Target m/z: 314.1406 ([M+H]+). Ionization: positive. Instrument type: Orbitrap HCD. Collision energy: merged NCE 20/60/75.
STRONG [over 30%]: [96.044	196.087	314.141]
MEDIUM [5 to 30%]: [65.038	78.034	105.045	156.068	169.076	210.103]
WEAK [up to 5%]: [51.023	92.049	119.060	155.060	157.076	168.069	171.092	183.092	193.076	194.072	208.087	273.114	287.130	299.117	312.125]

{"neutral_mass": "313.1327", "precursor_ion": "C19H16N5+", "fragments": "196.087 C12H10N3+, 78.034 C5H4N+", "formula": "C19H15N5", "rdbe": "15", "groups": "pyridine; pyrimidine", "smiles": "c1ccc(-c2nc3c(c(-n4ccc5cnccc54)n2)CCC3)nc1"}
